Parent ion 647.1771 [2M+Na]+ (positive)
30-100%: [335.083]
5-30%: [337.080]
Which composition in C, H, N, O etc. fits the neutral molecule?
C17H16N2O2S
How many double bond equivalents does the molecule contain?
11
Which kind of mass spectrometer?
Bruker timsTOF Pro 2
CE:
20 eV
CCS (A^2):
237.1
